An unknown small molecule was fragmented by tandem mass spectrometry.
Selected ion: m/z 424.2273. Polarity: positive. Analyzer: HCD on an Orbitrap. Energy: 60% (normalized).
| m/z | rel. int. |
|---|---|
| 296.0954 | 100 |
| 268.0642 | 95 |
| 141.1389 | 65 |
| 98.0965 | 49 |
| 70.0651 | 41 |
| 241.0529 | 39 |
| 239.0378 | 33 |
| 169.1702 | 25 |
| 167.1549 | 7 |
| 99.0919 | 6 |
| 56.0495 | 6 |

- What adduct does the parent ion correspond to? [M+H]+
- Give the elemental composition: C24H30ClN5
- Annotated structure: N(CCCN1CCN(CCC)CC1)c1nc(-c2ccc(Cl)cc2)nc2ccccc12
